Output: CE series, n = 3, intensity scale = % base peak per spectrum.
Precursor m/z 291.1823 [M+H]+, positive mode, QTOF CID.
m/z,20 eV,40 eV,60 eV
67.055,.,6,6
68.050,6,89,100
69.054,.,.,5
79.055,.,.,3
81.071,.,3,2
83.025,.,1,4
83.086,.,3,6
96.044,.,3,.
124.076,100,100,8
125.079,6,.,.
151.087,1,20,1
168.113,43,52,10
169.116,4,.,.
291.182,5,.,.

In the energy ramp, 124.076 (C7H10NO+) starts as the base peak and 68.050 (C4H6N+) ends as it.
Question: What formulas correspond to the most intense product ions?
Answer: 168.113 C8H14N3O+; 151.087 C8H11N2O+; 124.076 C7H10NO+; 68.050 C4H6N+
Question: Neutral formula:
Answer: C15H22N4O2
Question: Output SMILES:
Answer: c1(NCc2c(C)noc2CC)nnc(CC2CCCC2)o1
